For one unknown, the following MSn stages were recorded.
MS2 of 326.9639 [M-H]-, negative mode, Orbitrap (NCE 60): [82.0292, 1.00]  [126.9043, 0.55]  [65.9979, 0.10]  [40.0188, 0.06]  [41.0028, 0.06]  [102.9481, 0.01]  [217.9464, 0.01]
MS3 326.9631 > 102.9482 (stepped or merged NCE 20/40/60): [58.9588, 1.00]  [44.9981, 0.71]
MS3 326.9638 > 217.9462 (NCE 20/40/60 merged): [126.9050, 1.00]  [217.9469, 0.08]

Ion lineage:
C11H8IN2O2- -(C5H3NO2)-> C6H5IN-
1. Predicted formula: C11H9IN2O2
2. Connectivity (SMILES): N(C(=O)c1cnoc1C)c1ccc(I)cc1
